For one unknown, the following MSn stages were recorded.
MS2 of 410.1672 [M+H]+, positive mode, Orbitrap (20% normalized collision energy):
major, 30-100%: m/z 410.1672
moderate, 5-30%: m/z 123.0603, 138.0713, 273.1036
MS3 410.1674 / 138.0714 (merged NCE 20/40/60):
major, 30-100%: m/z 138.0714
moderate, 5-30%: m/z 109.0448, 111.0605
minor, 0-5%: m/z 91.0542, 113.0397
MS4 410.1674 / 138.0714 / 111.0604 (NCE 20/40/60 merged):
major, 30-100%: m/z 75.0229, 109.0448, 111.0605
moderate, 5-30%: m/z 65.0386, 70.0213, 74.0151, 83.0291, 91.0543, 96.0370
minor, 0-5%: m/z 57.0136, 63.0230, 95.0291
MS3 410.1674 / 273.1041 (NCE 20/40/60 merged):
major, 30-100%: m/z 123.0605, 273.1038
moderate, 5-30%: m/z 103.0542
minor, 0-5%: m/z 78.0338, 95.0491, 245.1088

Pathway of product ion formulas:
C23H22F2N3O2+, minus C15H13FN2O2 gives C8H9FN+, minus CHN gives C7H8F+
C23H22F2N3O2+, minus C8H8FN gives C15H14FN2O2+
Elemental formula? C23H21F2N3O2
Proposed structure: Cc1cc(CNC(=O)c2cncc(C(=O)NCc3ccc(F)c(C)c3)c2)ccc1F
